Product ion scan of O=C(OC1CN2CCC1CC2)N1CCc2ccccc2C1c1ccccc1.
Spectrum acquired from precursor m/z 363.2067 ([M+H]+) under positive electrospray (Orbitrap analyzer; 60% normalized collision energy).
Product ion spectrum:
42.034: 118
55.054: 102
56.050: 135
81.070: 302
82.065: 907
91.054: 239
105.034: 592
110.097: 999
115.054: 737
158.060: 96
178.078: 392
193.102: 696
